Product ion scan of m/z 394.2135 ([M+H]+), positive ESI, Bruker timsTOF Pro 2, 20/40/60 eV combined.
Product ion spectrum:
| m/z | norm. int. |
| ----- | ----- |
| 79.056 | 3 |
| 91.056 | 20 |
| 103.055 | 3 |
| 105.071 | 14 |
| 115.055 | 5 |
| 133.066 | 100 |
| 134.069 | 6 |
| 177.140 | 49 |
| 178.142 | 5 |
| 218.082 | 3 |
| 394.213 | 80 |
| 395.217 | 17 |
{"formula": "C23H27N3O3", "smiles": "O=C(NCC(=O)N1CCN(Cc2ccccc2)CC1)C1OCCc2ccccc21"}
